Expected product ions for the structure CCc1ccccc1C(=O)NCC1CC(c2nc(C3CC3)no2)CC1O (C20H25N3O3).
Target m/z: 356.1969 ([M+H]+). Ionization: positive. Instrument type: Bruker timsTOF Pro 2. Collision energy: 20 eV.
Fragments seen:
large at m/z 133.0651.
medium at m/z 206.1292 338.1865 356.1969.
CCS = 188.1
